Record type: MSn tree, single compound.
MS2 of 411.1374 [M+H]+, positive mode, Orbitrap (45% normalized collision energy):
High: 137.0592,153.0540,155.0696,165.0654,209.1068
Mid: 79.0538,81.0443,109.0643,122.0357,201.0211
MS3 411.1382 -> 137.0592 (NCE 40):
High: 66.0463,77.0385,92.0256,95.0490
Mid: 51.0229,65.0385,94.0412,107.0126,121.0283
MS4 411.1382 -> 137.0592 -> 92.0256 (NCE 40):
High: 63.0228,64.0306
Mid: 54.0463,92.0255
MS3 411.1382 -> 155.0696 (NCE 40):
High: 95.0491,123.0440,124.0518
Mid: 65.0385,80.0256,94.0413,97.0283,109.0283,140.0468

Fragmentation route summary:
C22H23N2O4S+ -(C14H14N2O2S)-> C8H9O2+ -(C2H5O)-> C6H4O+
Q: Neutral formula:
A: C22H22N2O4S
Q: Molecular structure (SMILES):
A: O=S(=O)(c1ccc(OC)c(OC)c1)N1CCN=C1Cc1cccc2ccccc12
Q: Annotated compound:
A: 1-[(3,4-dimethoxyphenyl)sulfonyl]-2-(naphthylmethyl)-2-imidazoline
